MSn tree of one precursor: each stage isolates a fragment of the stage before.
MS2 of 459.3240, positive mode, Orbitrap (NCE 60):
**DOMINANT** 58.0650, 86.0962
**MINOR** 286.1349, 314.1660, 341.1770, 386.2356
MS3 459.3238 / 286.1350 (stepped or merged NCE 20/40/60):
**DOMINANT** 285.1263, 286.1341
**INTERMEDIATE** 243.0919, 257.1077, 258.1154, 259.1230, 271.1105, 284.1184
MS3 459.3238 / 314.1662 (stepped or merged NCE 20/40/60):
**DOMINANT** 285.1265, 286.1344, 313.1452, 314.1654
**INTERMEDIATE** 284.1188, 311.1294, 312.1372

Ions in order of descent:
C28H39N6+, minus C9H23N3 gives C19H16N3+
C28H39N6+, minus C7H19N3 gives C21H20N3+
ADDUCT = [M+H]+
FORMULA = C28H38N6
SMILES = Cc1cc(NCCCN(C)C)c2ccc3c(ccc4c(NCCCN(C)C)cc(C)nc43)c2n1
